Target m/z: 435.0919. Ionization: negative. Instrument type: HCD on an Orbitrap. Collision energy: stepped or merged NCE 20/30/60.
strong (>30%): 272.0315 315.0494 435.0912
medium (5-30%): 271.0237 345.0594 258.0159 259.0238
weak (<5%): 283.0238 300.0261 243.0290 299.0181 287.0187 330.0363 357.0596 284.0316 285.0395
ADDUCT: [M-H]-
CANDIDATE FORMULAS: C25H16N4O2S (-0.5 ppm), C19H21ClF4N2OS (-1.7 ppm), C20H20O11 (-3.2 ppm); 152 CHNOPSFCl formulas within 5 ppm
FORMULA: C20H20O11
SMILES: COc1c(O)ccc2c(=O)c3c(O)c(C4OC(CO)C(O)C(O)C4O)c(O)cc3oc12
NAME: Irisxanthone
